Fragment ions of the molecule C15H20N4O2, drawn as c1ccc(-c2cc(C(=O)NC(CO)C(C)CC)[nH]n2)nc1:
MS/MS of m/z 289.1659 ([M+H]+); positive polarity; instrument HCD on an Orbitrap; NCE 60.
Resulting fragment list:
    55.0543	10
    89.0386	10
    116.0496	100
    134.0602	14
    172.0508	5
    190.0613	20
